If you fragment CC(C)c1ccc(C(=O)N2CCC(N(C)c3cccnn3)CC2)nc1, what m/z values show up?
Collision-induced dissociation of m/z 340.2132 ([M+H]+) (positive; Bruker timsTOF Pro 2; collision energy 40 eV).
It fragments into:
strong (>30%): 120.081 [C8H10N+] 148.076 [C9H10NO+]
medium (5-30%): 93.070 110.072 [C5H8N3+] 138.092 177.103 [C10H13N2O+] 231.150 [C14H19N2O+]
weak (<5%): 166.087
CCS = 181.0
